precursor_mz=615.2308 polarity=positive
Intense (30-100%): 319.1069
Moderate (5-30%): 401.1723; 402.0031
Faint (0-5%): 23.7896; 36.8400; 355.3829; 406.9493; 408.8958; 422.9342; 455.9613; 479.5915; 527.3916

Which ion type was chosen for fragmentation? [2M+Na]+. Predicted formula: C14H20N2O3S. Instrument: Bruker timsTOF Pro 2. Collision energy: 40 eV.
